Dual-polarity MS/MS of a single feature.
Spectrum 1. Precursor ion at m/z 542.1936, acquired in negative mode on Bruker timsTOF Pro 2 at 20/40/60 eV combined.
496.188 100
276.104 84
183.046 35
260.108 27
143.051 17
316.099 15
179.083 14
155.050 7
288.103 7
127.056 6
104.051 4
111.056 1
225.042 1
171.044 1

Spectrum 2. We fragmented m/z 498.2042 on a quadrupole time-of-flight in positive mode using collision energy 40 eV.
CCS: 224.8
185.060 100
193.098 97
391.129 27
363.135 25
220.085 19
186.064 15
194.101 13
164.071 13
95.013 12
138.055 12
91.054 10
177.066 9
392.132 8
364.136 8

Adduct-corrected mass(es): 497.1954 from 542.1936 as [M+HCOO]-, 497.1969 from 498.2042 as [M+H]+.
Which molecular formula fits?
C29H27N3O5
Write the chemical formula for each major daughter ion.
from the [M+HCOO]- precursor, 496.188 C29H26N3O5-; 276.104 C18H14NO2-; 260.108 C18H14NO-; 183.046 C12H7O2-; 143.051 C10H7O-
Molecular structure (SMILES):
N(Cc1ccccc1)C(=O)c1cc2ccccc2cc1OCC(=O)N1CCN(C(=O)c2ccco2)CC1
